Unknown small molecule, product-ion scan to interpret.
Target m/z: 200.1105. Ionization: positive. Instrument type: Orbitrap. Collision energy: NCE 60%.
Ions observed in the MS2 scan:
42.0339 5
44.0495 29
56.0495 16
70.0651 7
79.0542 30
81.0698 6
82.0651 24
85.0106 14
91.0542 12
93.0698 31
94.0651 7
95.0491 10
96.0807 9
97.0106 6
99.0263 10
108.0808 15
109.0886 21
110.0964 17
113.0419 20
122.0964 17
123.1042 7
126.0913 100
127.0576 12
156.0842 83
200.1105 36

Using [M+H]+, the arithmetic 200.1105 - 1.0073 gives 199.1032 Da for M.
Only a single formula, C10H17NOS, lies within 5 ppm of the measured mass (+0.7 ppm, RDBE 3).
Main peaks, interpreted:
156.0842 C8H14NS+, loss of C2H4O
126.0913 C7H12NO+, loss of C3H6S
93.0698 C7H9+, loss of C3H9NOS
79.0542 C6H7+, loss of C4H11NOS
44.0495 C2H6N+, loss of C8H12OS
Each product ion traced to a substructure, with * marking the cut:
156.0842 *SCC1(*)CN2CCC1CC2
126.0913 *OC1(*)CN2CCC1CC2
The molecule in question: Cevimeline (C10H17NOS), SMILES CC1OC2(CS1)CN1CCC2CC1.
